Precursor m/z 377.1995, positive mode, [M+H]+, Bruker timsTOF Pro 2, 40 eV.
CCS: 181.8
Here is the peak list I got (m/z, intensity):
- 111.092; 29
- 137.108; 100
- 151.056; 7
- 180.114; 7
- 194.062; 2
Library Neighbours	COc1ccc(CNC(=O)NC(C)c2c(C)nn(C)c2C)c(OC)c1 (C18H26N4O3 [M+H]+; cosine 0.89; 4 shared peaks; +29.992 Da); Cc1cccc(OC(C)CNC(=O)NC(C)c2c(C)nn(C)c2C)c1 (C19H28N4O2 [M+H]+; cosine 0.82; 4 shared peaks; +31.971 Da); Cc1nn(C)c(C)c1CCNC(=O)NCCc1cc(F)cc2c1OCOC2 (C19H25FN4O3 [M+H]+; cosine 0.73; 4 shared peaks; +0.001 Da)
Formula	C19H25FN4O3
Fragments	151.056 C9H8FO+; 137.108 C8H13N2+; 111.092 C6H11N2+
Rdbe	9
Smiles	c12cc(F)cc(CCNC(=O)NC(C)c3c(C)nn(C)c3C)c1OCOC2
Name	1-[2-(6-fluoro-2,4-dihydro-1,3-benzodioxin-8-yl)ethyl]-3-[1-(1,3,5-trimethyl-1H-pyrazol-4-yl)ethyl]urea
